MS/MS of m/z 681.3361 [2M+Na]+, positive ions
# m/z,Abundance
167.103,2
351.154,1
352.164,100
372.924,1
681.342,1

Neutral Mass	329.1739
Formula	C18H23N3O3
Fragments	352.164 C18H23N3NaO3+
Instrument	Bruker timsTOF Pro 2
Collision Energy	20 eV
Ccs	243.6
